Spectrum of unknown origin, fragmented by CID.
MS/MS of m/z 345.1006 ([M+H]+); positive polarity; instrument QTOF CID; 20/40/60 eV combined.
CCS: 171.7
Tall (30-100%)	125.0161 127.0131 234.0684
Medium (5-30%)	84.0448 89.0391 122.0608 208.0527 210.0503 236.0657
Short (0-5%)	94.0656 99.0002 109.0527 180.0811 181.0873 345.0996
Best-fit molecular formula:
C18H17ClN2O3
SMILES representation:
O=C1CCC(C(=O)Nc2ccccc2OCc2cccc(Cl)c2)N1
